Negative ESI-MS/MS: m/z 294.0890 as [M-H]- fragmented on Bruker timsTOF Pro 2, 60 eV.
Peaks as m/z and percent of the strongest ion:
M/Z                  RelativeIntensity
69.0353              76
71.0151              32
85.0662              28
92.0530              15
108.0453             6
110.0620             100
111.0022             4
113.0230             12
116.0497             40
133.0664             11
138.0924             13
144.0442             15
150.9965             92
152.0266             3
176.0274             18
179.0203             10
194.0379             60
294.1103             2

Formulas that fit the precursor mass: C16H13N3O3 (+2.0 ppm), C15H18ClNO3 (-4.2 ppm), C11H22ClN3S2 (+6.5 ppm); 35 CHNOPSFCl formulas within 10 ppm. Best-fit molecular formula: C15H18ClNO3. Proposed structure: O=C(O)CCCC(=O)N1CCCC1c1cccc(Cl)c1.
